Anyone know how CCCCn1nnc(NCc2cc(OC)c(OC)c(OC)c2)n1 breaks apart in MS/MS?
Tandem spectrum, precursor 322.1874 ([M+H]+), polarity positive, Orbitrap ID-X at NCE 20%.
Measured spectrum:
98.0460(58) [C2H4N5+]; 154.1086(1000) [C6H12N5+]; 169.0860(44) [C9H13O3+]; 181.0860(453) [C10H13O3+]; 209.0600(29)
